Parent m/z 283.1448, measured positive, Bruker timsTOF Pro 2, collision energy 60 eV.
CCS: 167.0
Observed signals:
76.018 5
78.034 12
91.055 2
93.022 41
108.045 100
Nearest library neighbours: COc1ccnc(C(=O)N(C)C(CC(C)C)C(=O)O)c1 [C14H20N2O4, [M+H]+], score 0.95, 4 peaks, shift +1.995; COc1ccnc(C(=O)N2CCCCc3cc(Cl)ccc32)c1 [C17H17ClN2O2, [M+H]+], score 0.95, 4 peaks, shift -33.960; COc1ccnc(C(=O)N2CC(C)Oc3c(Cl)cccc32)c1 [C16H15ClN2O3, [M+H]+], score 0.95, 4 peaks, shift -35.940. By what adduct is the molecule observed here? [M+H]+. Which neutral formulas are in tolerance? C10H18N8S (0.0 ppm), C12H21F3N2S (-0.8 ppm), C9H20ClFN6O (+1.4 ppm), C14H19FN2O3 (-1.6 ppm), C17H18N2O2 (+2.5 ppm); 22 CHNOPSFCl formulas within 10 ppm. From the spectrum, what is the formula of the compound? C17H18N2O2. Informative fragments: 91.055 = benzyl/tropylium. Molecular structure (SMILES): c1(C2CCN(C(=O)c3ccc(OC)cn3)C2)ccccc1.
